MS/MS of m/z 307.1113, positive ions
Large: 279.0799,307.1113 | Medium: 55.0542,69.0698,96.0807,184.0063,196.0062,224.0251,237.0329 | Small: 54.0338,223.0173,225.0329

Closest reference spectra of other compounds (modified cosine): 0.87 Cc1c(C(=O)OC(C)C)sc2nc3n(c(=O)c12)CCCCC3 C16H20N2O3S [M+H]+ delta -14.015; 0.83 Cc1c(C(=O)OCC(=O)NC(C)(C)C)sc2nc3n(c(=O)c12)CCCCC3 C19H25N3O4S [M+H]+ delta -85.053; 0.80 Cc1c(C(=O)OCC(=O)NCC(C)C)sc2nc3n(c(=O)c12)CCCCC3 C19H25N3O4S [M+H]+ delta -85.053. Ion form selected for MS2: [M+H]+. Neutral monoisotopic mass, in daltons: 306.1038. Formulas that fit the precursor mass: C15H18N2O3S (+0.7 ppm), C13H23O4PS (-4.7 ppm), C10H18F4N2O2S (+4.9 ppm); 27 CHNOPSFCl formulas within 5 ppm. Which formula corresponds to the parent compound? C15H18N2O3S. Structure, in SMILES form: CCOC(=O)c1sc2nc3n(c(=O)c2c1C)CCCCC3. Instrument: Orbitrap ID-X, MSn scans merged into one pseudo-MS2. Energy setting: merged NCE 20/40/45/60.
